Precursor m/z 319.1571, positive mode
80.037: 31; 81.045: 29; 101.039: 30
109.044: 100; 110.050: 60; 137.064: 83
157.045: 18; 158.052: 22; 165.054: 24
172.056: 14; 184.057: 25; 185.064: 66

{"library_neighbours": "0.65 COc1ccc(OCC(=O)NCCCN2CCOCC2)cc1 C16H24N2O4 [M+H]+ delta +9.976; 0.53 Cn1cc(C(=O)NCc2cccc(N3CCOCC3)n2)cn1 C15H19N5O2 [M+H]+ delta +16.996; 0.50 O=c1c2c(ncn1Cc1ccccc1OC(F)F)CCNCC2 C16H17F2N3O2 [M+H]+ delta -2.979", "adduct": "[M+H]+", "neutral_mass": "318.1492", "formula": "C16H19FN4O2", "precursor_ion": "C16H20FN4O2+", "fragments": "165.054 C7H7N3O2+, 137.064 C8H8FN+, 109.044 C7H6F+, 101.039 C8H5+, 81.045 C4H5N2+, 80.037 C4H4N2+", "smiles": "COc1ccc(C(=O)NCc2ccc(CN(C)C)c(F)c2)nn1", "instrument": "Bruker timsTOF Pro 2", "collision_energy": "60 eV", "ccs": "185.2"}
